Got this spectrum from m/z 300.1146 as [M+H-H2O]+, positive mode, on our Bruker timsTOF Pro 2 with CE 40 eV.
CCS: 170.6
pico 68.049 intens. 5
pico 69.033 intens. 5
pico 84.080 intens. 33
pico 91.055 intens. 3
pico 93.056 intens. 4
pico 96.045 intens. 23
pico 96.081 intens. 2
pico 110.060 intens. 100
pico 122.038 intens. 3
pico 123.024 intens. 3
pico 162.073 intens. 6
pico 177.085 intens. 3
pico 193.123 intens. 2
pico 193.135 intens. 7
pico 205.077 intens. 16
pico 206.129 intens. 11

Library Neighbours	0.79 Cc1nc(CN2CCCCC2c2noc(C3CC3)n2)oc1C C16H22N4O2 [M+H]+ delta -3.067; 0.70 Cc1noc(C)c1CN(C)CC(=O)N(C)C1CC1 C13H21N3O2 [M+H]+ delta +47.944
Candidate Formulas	C16H16FN3O3 (+1.0 ppm), C14H18F3N3S (+1.7 ppm), C8H23N5O4S2 (-4.0 ppm), C11H16F5N3O2 (+5.1 ppm), C11H22F3N3S2 (-8.9 ppm); 50 CHNOPSFCl formulas within 10 ppm
Formula	C16H16FN3O3
Groups	amide; alcohol; benzene ring; aryl fluoride
Name	1-{3-[5-(2-fluorophenyl)-1,3,4-oxadiazol-2-yl]-3-methylazetidin-1-yl}-2-hydroxybut-3-en-1-one
Smiles	C=CC(O)C(=O)N1CC(C)(c2nnc(-c3ccccc3F)o2)C1
